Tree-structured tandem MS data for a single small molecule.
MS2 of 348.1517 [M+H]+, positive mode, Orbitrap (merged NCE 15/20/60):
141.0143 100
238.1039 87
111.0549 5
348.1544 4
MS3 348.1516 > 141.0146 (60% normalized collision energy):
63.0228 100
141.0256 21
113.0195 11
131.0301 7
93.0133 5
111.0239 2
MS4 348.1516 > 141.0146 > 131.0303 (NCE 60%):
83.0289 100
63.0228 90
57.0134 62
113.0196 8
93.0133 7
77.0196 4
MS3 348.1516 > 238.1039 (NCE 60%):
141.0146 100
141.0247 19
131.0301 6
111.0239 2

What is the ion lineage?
C18H20F2N3O2+ -(C11H17N3O)-> C7H3F2O+
C18H20F2N3O2+ -(C5H6N2O)-> C13H14F2NO+
1. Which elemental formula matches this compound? C18H19F2N3O2
2. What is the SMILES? C1CN(C(=O)c2ccc(F)cc2F)CCC1COc1ccc(C)nn1
